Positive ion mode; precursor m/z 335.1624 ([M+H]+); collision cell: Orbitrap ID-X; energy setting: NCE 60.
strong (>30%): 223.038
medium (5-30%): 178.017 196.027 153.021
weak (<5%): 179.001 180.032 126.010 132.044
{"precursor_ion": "C17H24ClN4O+", "formula": "C17H23ClN4O", "smiles": "CC(C)(C)CC(C)(C)NC(=O)c1cc(-n2cnnc2)ccc1Cl"}
